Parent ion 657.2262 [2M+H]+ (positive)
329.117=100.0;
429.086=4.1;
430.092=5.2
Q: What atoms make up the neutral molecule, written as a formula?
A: C14H20N2O5S
Q: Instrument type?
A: Bruker timsTOF Pro 2
Q: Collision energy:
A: 20 eV
Q: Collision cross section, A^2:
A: 230.7
